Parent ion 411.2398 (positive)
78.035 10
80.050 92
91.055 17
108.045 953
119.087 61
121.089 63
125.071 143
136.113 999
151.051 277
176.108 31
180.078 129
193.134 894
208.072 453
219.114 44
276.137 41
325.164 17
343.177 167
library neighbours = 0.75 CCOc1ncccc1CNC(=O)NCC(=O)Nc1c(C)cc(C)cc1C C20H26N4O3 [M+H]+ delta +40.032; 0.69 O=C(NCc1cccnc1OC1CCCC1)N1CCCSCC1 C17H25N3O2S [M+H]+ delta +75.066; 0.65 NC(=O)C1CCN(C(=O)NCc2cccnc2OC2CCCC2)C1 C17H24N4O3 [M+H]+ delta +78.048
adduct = [M+H]+
formula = C23H30N4O3
smiles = Cc1cc(C)c(NC(=O)CNC(=O)NCc2cccnc2OC2CCCC2)c(C)c1
instrument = Bruker timsTOF Pro 2
collision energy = 20/40/60 eV combined
ccs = 289.6
